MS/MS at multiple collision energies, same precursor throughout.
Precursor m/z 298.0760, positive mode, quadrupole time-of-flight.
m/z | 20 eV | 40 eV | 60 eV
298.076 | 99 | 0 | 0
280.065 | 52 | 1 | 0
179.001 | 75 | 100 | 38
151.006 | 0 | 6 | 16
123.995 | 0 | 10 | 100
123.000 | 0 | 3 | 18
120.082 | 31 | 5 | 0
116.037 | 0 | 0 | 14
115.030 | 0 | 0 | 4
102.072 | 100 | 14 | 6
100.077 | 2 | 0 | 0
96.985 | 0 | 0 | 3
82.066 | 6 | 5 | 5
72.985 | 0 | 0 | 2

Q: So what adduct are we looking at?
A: [M+H]+
Q: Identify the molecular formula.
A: C13H13ClFN3O2
Q: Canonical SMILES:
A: O=C(c1n[nH]c2ccc(Cl)cc12)N1CC(F)CC1CO
